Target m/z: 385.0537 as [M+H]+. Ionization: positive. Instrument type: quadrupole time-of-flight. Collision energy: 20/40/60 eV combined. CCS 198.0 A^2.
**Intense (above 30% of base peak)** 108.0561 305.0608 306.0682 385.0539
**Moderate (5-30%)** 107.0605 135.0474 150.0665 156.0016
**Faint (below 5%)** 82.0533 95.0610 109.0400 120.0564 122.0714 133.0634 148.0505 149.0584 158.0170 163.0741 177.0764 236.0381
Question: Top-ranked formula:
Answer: C15H14ClFN4O3S
Question: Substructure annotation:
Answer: aniline nitrogen; sulfonamide; benzene ring; pyrazole; aryl fluoride; aryl chloride
Question: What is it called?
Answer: N-(4-chloro-2-fluorophenyl)-N-{[3-(1-methyl-1H-pyrazol-4-yl)-1,2-oxazol-5-yl]methyl}methanesulfonamide
Question: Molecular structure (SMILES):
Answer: Cn1cc(-c2cc(CN(c3ccc(Cl)cc3F)S(C)(=O)=O)on2)cn1
